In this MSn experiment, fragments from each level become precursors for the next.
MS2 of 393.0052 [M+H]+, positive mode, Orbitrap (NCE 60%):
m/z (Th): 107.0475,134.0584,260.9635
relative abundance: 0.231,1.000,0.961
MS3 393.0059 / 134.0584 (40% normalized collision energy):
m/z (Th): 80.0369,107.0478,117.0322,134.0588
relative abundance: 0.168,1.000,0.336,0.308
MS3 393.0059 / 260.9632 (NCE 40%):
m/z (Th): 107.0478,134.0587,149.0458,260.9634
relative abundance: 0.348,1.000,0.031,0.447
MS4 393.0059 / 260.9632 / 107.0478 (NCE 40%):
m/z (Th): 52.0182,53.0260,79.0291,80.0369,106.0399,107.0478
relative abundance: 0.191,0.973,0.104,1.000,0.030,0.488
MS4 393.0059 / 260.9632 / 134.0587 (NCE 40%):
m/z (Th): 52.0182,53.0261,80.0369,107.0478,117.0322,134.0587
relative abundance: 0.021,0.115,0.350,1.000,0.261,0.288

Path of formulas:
C11H14IN4O4+, minus C5H8IO4 gives C6H6N4+
C11H14IN4O4+, minus C5H8O4 gives C6H6IN4+, minus I gives C6H6N4+
1. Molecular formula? C11H13IN4O4
2. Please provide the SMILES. Nc1ncnc2c1c(I)cn2C1OC(CO)C(O)C1O
3. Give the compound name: 5-Iodotubercidin
